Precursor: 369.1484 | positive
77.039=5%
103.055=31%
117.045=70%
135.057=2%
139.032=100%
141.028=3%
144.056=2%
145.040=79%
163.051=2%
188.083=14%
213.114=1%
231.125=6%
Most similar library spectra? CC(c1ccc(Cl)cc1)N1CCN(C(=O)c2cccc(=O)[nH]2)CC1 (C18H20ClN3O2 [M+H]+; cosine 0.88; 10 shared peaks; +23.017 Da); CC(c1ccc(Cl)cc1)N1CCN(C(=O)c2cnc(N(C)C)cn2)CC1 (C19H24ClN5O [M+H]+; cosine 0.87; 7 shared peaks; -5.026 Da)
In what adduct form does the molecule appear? [M+H]+
What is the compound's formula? C20H21ClN4O
Fragment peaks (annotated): 145.040 C8H5N2O+; 139.032 C8H8Cl+; 117.045 C7H5N2+
Give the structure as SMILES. CC(c1ccc(Cl)cc1)N1CCN(C(=O)c2ccc3cc[nH]c3n2)CC1
Which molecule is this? 1-[1-(4-chlorophenyl)ethyl]-4-{1H-pyrrolo[2,3-b]pyridine-6-carbonyl}piperazine
Which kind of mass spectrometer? Bruker timsTOF Pro 2
Collision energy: 40 eV
CCS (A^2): 192.4
